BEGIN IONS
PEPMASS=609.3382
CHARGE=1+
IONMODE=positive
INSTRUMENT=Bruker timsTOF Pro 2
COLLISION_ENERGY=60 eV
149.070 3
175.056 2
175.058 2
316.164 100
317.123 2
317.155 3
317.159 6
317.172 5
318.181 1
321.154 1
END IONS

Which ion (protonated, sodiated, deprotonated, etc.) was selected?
[2M+Na]+
Chemical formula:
C15H23N3O3
SMILES:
Cc1nc(CNC(=O)NC2CCOC(C3CC3)C2)oc1C
